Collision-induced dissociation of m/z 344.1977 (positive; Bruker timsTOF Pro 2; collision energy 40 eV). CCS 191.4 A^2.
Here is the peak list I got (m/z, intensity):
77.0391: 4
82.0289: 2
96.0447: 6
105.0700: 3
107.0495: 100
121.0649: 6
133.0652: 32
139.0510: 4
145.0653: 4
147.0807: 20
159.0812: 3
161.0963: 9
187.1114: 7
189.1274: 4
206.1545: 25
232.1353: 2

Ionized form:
[M+H]+
Monoisotopic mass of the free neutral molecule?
343.1896
Elemental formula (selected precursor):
C19H26N3O3+
Label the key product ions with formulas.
206.1545 C13H20NO+; 133.0652 C9H9O+; 107.0495 C7H7O+
Peak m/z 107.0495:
C7H7O+
Which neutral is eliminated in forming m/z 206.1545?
C6H6N2O2
Do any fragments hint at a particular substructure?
107.0495 = hydroxybenzyl, 77.0391 = phenyl
From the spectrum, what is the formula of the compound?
C19H25N3O3
IHD?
9
Structural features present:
phenol; urea; benzene ring; piperidine
Suggested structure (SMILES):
Cc1cc(CNC(=O)N2CCC(CCc3ccc(O)cc3)CC2)on1
